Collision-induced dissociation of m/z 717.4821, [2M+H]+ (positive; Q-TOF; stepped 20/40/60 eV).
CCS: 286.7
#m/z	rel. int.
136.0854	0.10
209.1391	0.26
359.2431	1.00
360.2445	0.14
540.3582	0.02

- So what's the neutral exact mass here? 358.2369
- What's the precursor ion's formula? C40H61N8O4+
- Major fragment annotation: 359.2431 C20H31N4O2+, 209.1391 C10H17N4O+, 136.0854 C7H10N3+
- m/z 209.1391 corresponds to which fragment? C10H17N4O+
- Neutral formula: C20H30N4O2
- Rings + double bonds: 8
- Structural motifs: amide; methoxy; pyrrolidine
- In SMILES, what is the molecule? C1CC1c1n[nH]c(C2CC(OC)CN2C(=O)C=C2CCC(C)(C)CC2)n1
